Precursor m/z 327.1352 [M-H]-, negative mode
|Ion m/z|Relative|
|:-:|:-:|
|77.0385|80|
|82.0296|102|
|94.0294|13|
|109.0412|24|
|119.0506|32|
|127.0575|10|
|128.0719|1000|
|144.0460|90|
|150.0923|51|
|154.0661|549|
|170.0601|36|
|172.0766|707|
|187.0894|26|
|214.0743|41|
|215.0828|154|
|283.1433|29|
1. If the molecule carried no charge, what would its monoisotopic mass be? 328.1423
2. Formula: C18H20N2O4
3. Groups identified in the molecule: carboxylic acid; amide; benzene ring; piperidine
4. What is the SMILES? O=C(O)C1CCCN(C(=O)CCc2ncc(-c3ccccc3)o2)C1
5. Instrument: Bruker timsTOF Pro 2
6. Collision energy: 40 eV
7. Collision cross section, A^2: 177.4
